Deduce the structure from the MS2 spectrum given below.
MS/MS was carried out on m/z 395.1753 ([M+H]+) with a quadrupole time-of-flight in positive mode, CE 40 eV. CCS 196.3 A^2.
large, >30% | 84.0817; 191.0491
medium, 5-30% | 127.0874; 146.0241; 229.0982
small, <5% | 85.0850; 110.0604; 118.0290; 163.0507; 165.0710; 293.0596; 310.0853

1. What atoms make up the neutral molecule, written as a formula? C18H26N4O4S
2. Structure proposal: NC(=O)c1cccc(NC(=O)N2CCCC(S(=O)(=O)NC3CCCC3)C2)c1
